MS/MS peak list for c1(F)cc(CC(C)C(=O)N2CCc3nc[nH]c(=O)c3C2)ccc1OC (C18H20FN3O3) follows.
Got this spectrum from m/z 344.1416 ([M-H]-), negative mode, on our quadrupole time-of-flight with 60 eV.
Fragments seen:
93.046 (4), 121.041 (100), 137.040 (2), 148.052 (12), 151.056 (16), 180.047 (8)
CCS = 174.2
